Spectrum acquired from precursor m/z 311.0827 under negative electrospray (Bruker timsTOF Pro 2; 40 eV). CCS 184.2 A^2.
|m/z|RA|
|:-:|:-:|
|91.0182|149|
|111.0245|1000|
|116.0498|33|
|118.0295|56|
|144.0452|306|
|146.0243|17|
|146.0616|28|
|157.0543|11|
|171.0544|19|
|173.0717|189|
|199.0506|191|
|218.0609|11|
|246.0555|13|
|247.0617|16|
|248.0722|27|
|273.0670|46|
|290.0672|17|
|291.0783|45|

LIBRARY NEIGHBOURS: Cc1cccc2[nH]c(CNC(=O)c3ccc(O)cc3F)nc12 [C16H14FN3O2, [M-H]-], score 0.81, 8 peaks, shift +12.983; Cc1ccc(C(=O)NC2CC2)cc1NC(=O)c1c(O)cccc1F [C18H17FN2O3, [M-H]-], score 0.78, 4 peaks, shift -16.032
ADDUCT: [M-H]-
FORMULA: C17H13FN2O3
PRECURSOR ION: C17H12FN2O3-
FRAGMENTS: 199.0506 C11H7N2O2-; 173.0717 C10H9N2O-; 144.0452 C9H6NO-
SMILES: O=C(NCc1cc(=O)[nH]c2ccccc12)c1c(O)cccc1F
